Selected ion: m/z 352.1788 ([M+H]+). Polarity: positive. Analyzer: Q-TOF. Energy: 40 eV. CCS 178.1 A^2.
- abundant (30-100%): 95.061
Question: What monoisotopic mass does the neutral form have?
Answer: 351.1707
Question: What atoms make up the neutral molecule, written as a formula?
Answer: C16H22FN5O3
Question: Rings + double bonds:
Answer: 8
Question: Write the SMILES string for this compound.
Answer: COc1cc(C(=O)N(C)CC2CC(F)CN2Cc2ccnn2C)on1
